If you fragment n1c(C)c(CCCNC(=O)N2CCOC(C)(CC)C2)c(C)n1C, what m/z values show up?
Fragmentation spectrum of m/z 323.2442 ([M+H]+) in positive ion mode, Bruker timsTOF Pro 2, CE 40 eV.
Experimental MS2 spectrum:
194.130 100 C10H16N3O+
168.150 6 C9H18N3+
156.103 4 C8H14NO2+
151.124 23 C9H15N2+
149.108 5 C9H13N2+
130.123 49 C7H16NO+
128.108 8 C7H14NO+
123.092 34 C7H11N2+
112.113 5 C7H14N+
111.093 3 C6H11N2+
110.097 2 C7H12N+
88.040 6 C3H6NO2+
87.082 9 C5H11O+
74.061 4 C3H8NO+
70.030 9 C3H4NO+
69.071 4 C5H9+
CCS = 180.7
